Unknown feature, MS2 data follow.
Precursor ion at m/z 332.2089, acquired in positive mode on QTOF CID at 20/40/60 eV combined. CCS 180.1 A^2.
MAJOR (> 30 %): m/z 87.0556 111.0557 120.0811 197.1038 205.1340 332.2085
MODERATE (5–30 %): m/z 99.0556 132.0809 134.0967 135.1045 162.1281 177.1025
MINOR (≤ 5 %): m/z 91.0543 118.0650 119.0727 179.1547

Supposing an [M+H]+ ion, M works out to 332.2089 - 1.0073 = 331.2016 Da.
Q: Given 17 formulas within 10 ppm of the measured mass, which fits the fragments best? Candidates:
C14H26FN5O3 -1.0 ppm, 75%
C17H25N5O2 +2.4 ppm, 100%
C15H30N3O3P -2.6 ppm, 58%
C16H30ClN3O2 -3.1 ppm, 44%
C14H29N5O2S -7.8 ppm, 75%
Preferred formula C17H25N5O2 -- +2.4 ppm, RDBE 8, strongest fragment support.
Subformula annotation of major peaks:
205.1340 C12H17N2O+, loss of C5H9N3O
197.1038 C8H13N4O2+, loss of C9H13N
162.1281 C11H16N+, loss of C6H10N4O2
120.0811 C8H10N+, loss of C9H16N4O2
111.0557 C5H7N2O+, loss of C12H19N3O
99.0556 C4H7N2O+, loss of C13H19N3O
87.0556 C3H7N2O+, loss of C14H19N3O
This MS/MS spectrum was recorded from CCN(CCNC(=O)NCCc1nc(C)no1)c1ccccc1C, which has the formula C17H25N5O2.
